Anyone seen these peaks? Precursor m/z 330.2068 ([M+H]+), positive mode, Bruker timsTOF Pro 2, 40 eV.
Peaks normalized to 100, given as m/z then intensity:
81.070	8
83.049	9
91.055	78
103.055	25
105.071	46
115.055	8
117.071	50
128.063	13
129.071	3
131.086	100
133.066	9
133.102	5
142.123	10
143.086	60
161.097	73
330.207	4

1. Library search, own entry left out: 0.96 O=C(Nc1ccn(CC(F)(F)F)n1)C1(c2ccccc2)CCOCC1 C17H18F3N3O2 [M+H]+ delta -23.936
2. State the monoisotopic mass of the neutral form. 329.1991
3. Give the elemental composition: C20H27NO3
4. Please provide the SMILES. O=C(N1CCOC2(CCCC2)C1)C1(c2ccccc2)CCOCC1
